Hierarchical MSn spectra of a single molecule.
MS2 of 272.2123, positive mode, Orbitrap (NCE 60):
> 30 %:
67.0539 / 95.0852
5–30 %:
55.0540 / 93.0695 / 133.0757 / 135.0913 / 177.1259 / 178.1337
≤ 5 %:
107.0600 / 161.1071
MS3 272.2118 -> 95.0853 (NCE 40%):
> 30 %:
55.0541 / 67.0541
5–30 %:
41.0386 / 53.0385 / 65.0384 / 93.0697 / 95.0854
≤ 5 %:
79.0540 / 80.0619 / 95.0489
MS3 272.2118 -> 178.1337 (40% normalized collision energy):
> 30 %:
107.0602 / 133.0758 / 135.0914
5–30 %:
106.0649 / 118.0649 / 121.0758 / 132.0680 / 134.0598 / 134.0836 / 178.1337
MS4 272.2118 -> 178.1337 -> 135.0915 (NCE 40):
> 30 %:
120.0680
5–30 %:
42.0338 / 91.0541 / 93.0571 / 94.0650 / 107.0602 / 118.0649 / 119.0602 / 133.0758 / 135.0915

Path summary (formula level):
C17H26N3+ -(C10H15N3)-> C7H11+
C17H26N3+ -(C7H10)-> C10H16N3+ -(C2H5N)-> C8H11N2+
adduct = [M+H]+
formula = C17H25N3
smiles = Nc1ccc(N2CCN(C3CC4CCC3C4)CC2)cc1
